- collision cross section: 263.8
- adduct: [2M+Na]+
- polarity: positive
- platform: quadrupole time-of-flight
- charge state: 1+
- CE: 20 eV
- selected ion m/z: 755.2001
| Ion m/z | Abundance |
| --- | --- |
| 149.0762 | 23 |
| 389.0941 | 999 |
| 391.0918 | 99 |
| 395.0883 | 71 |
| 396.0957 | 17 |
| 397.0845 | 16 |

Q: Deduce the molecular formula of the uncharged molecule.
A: C17H19FN2O4S
Q: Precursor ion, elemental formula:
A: C34H38F2N4NaO8S2+
Q: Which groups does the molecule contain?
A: ester, methoxy, sulfonamide, benzene ring, aryl fluoride
Q: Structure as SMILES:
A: COC(=O)c1cc(S(=O)(=O)NC2(c3ccc(F)cc3)CCC2)cn1C
